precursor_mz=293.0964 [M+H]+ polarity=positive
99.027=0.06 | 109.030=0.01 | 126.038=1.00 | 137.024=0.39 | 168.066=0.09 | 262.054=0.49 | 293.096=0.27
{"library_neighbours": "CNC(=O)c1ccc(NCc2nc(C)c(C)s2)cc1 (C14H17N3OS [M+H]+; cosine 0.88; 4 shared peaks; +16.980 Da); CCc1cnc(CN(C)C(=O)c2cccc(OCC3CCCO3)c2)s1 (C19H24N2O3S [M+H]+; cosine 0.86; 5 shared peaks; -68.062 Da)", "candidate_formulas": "C12H10F2N6O (+2.4 ppm), C8H15F3N2O6 (+3.1 ppm), C14H16N2O3S (+3.3 ppm), C11H15ClF2N4O (-3.8 ppm), C8H16ClF3N4O2 (-7.8 ppm); 49 CHNOPSFCl formulas within 10 ppm", "formula": "C14H16N2O3S", "smiles": "O=C(c1cc(O)cc(O)c1)N(C)Cc1ncc(CC)s1", "instrument": "Bruker timsTOF Pro 2", "collision_energy": "20 eV", "ccs": "171.5"}
